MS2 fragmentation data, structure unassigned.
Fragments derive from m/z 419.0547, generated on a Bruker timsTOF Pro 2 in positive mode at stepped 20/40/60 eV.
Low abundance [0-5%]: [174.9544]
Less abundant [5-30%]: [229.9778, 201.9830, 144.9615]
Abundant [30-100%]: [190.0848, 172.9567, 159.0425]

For [M+H]+ the neutral molecule weighs 419.0547 - 1.0073 = 418.0474.
Of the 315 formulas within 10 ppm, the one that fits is C18H15Cl2F3N2O2 (+2.8 ppm, RDBE 10).
Given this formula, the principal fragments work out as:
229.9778 C9H6Cl2NO2+, loss of C9H10F3N
190.0848 C9H11F3N+, loss of C9H5Cl2NO2
159.0425 C8H6F3+, loss of C10H10Cl2N2O2
Explained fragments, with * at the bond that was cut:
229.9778 *C(=O)CNC(=O)c1ccc(Cl)cc1Cl
190.0848 *N(C)Cc1ccc(C(F)(F)F)cc1
159.0425 *Cc1ccc(C(F)(F)F)cc1
All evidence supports C18H15Cl2F3N2O2 with the connectivity CN(Cc1ccc(C(F)(F)F)cc1)C(=O)CNC(=O)c1ccc(Cl)cc1Cl.
